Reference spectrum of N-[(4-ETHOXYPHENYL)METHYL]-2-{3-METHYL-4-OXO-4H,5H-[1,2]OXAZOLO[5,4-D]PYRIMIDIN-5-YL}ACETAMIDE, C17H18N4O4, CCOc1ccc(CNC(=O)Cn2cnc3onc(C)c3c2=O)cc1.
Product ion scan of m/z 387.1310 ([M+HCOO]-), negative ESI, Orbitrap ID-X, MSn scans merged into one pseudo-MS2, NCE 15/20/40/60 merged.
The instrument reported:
n	m/e	I(rel)
1	341.1257	100
2	164.0465	49
3	149.0227	31
4	150.0305	19
5	65.9980	16
6	121.0037	12
7	181.0121	9
8	123.0197	8
